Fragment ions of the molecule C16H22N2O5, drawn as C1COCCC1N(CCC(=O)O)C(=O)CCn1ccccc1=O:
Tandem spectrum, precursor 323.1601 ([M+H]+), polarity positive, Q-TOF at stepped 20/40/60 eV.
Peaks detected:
strong (>30%): 96.0450 [C5H6NO+] 150.0559 [C8H8NO2+] 210.1131 [C11H16NO3+] 228.1239 [C11H18NO4+]
medium (5-30%): 83.0496 [C5H7O+] 84.0454 [C4H6NO+] 126.0559 [C6H8NO2+] 144.0663 [C6H10NO3+] 174.1133 [C8H16NO3+] 323.1609 [C16H23N2O5+]
